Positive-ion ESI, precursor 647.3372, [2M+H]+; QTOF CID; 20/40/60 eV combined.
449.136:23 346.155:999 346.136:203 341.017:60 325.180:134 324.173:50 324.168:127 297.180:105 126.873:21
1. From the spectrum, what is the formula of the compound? C19H21N3O2
